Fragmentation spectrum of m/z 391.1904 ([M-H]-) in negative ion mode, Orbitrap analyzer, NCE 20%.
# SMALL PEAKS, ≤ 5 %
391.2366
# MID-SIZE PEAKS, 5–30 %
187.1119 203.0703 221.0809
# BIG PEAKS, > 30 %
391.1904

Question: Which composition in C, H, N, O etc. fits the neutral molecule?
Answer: C25H28O4
Question: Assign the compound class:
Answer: Phenylpropanoids and polyketides / Flavonoids
Question: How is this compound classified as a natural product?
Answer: Shikimates and Phenylpropanoids > Flavonoids
Question: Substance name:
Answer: Glabrol
Question: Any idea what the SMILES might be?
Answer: CC(C)=CCc1cc(C2CC(=O)c3ccc(O)c(CC=C(C)C)c3O2)ccc1O
Question: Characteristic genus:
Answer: Glycyrrhiza
